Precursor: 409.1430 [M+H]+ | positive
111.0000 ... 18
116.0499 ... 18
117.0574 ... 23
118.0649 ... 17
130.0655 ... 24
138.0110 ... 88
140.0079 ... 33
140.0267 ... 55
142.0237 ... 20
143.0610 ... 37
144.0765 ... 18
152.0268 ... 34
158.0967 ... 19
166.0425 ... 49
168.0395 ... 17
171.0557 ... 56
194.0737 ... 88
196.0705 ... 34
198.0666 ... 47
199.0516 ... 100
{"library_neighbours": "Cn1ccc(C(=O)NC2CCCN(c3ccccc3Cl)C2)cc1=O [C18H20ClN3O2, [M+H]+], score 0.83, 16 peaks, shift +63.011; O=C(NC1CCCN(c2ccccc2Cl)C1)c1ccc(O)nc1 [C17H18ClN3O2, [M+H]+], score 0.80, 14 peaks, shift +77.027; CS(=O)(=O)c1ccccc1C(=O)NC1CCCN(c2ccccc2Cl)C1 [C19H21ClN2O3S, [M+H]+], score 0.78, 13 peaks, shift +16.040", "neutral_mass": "408.1353", "formula": "C22H21ClN4O2", "groups": "amide, aniline nitrogen, benzene ring, pyridine, piperidine, aryl chloride", "smiles": "O=C(NC1CCCN(c2ccccc2Cl)C1)c1ccc(-c2ccncc2)[nH]c1=O", "name": "N-[1-(2-chlorophenyl)piperidin-3-yl]-6-oxo-1,6-dihydro-[2,4'-bipyridine]-5-carboxamide", "instrument": "Bruker timsTOF Pro 2", "collision_energy": "60 eV", "ccs": "201.1"}
